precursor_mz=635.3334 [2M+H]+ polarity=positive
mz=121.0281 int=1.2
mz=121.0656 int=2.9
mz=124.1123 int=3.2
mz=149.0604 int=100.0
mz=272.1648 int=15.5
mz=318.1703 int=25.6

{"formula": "C18H23NO4", "groups": "carboxylic acid; amide; benzene ring; pyrrolidine", "smiles": "C1CCC2(C(=O)O)CN(C(=O)c3cccc(OCC)c3)CC2C1", "instrument": "Bruker timsTOF Pro 2", "collision_energy": "60 eV", "ccs": "255.7"}
